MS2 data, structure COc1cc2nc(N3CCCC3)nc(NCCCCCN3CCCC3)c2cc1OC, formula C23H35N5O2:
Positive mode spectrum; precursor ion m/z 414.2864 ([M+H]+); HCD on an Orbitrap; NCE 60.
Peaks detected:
84.0805=14 C5H10N+
98.0962=8 C6H12N+
119.0853=7
140.1433=100 C9H18N+
259.1195=7 C13H15N4O2+
260.1381=3
273.1356=5 C14H17N4O2+
275.1513=5 C14H19N4O2+
287.1513=12 C15H19N4O2+
301.1666=4 C16H21N4O2+
327.1822=7 C18H23N4O2+
343.2140=8 C19H27N4O2+
